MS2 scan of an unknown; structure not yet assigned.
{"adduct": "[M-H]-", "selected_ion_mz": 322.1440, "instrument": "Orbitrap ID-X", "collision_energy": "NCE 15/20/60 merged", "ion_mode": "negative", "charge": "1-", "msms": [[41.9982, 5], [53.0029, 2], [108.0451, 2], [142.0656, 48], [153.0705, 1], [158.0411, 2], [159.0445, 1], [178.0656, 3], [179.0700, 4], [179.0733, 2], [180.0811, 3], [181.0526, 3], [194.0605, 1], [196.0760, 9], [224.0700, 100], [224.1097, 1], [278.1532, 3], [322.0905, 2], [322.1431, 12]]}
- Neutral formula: C20H21NO3
- Write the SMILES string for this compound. O=C1CC(C(=O)Nc2cccc3ccccc23)C2(CCCCC2)O1
